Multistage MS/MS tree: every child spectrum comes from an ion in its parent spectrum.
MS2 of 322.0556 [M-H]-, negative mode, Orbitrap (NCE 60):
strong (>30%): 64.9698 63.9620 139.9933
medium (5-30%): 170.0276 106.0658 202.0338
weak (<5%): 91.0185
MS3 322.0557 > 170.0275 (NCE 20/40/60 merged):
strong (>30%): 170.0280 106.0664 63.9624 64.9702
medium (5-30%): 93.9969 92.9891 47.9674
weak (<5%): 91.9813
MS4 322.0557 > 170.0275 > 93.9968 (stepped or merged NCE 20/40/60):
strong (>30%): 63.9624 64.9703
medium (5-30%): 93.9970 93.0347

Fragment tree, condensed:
C15H13FNO4S- -(C8H5FO2)-> C7H8NO2S- -(C6H4)-> CH4NO2S-
Composition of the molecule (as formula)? C15H14FNO4S
Deduced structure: CN(Cc1ccc(F)cc1)S(=O)(=O)c1ccc(C(=O)O)cc1
